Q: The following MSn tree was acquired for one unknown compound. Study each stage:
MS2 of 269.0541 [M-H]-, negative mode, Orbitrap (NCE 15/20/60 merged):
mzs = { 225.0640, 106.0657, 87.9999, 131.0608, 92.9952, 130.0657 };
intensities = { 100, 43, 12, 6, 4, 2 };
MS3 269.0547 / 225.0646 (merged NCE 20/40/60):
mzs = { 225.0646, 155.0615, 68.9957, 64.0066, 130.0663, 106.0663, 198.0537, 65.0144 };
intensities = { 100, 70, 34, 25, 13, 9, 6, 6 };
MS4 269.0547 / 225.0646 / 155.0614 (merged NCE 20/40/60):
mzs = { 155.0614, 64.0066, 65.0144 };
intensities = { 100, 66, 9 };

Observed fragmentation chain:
C12H8F3N2O2-, minus CO2 gives C11H8F3N2-, minus CHF3 gives C10H7N2-
Elemental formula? C12H9F3N2O2. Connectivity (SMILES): Cc1cccc(-n2ncc(C(=O)O)c2C(F)(F)F)c1.
